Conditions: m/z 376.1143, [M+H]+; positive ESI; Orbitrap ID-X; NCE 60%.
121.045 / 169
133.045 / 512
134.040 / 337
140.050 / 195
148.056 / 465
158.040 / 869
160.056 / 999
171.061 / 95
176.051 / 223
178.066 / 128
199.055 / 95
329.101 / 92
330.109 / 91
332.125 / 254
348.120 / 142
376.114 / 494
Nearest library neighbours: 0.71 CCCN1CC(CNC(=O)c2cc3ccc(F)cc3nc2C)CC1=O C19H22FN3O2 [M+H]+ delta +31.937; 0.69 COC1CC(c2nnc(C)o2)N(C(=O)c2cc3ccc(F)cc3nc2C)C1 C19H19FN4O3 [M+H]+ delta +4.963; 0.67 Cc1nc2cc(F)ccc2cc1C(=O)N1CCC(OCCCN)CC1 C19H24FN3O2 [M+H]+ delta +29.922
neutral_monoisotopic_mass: 375.1071
Formula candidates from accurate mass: C23H15F2NO2 (-0.2 ppm), C17H23ClFNO3S (-0.3 ppm), C18H21N3O2S2 (-1.3 ppm), C16H15F2N7S (-2.0 ppm); 54 CHNOPSFCl formulas within 5 ppm
Provide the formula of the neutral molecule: C23H15F2NO2
MS2 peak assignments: 332.125 C22H16F2N+, 176.051 C10H7FNO+, 160.056 C10H7FN+, 158.040 C10H5FN+, 148.056 C9H7FN+
Double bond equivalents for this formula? 16
Can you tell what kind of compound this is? Organoheterocyclic compounds > Quinolines and derivatives > Phenylquinolines
Structure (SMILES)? Cc1c(-c2ccc(-c3ccccc3F)cc2)nc2ccc(F)cc2c1C(=O)O
Compound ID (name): Brequinar
